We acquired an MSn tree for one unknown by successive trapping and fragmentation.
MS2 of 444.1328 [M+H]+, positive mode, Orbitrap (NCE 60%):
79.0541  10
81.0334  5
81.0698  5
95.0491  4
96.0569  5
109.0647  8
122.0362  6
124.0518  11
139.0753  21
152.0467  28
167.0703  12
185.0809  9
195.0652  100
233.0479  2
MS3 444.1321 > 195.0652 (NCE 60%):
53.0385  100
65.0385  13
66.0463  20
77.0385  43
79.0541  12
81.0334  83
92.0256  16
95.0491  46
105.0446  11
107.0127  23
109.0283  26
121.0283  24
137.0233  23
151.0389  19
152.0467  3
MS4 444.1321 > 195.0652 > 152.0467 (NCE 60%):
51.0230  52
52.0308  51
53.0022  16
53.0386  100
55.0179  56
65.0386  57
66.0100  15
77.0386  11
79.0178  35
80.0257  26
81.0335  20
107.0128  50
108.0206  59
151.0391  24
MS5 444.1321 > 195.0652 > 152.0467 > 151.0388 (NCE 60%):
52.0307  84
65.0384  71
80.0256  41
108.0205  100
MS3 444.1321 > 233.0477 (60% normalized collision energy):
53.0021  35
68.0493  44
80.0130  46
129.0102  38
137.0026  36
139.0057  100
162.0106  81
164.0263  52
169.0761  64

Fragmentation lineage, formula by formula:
C22H23ClN3O5+ -(C12H12ClN3O)-> C10H11O4+ -(C2H3O)-> C8H8O3+ -(H)-> C8H7O3+
C22H23ClN3O5+ -(C10H13NO4)-> C12H10ClN2O+
formula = C22H22ClN3O5
smiles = COc1cc(C(=O)NCCn2nc(-c3ccc(Cl)cc3)ccc2=O)cc(OC)c1OC
